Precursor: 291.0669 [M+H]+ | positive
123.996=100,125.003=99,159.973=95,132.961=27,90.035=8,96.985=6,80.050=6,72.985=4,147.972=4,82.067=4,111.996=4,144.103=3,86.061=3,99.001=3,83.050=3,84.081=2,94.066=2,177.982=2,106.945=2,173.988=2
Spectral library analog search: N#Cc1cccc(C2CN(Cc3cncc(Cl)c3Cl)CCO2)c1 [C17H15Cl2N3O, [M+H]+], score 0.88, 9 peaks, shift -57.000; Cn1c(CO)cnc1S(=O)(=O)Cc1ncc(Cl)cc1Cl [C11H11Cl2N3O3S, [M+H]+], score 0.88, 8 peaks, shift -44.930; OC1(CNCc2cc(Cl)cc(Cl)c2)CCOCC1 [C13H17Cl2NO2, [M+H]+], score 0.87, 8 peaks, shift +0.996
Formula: C12H16Cl2N2O2
m/z 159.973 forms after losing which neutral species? C6H13NO2
Ring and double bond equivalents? 5
Enter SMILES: COC1CC(CO)N(Cc2ncc(Cl)cc2Cl)C1
Instrument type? Bruker timsTOF Pro 2
Energy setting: 60 eV
CCS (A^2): 161.6
